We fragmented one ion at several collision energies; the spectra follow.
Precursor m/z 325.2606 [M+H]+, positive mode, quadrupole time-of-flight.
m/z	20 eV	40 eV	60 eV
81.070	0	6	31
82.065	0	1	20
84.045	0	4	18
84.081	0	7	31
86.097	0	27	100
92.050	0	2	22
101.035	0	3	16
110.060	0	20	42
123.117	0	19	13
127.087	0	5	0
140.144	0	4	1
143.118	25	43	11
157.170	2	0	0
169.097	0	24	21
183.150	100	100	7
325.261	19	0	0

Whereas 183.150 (C10H19N2O+) is the most intense fragment under gentle conditions, 86.097 (C5H12N+) prevails under harsh ones.
- Identify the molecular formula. C17H32N4O2
- Output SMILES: CC1(C)CC(NC(=O)NCC(=O)N2CCCCC2)CC(C)(C)N1
